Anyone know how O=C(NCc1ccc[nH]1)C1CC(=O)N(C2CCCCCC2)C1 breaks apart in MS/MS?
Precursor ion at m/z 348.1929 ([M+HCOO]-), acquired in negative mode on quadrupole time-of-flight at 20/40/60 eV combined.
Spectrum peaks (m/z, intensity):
BIG PEAKS (over 30%) | 223.145 [C12H19N2O2-]
MID-SIZE PEAKS (5 to 30%) | 98.025 [C4H4NO2-] / 302.188 [C17H24N3O2-]
SMALL PEAKS (up to 5%) | 127.051 [C5H7N2O2-]
